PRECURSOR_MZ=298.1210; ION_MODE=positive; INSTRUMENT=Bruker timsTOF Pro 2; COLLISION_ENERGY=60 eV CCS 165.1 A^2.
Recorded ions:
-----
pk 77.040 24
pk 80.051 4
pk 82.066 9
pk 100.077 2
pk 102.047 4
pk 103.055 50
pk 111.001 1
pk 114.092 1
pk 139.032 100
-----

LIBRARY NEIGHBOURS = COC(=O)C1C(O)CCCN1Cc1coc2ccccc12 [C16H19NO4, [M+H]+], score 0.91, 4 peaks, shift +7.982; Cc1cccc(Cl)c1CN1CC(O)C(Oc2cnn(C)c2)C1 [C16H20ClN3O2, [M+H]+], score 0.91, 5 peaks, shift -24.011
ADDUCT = [M+H]+
CANDIDATE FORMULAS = C15H20ClNO3 (+1.9 ppm), C13H16F5NO (-5.0 ppm), C12H24ClNO3S (-9.5 ppm); 31 CHNOPSFCl formulas within 10 ppm
FORMULA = C15H20ClNO3
SMILES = COC1CC(CO)N(C(=O)Cc2cccc(C)c2Cl)C1
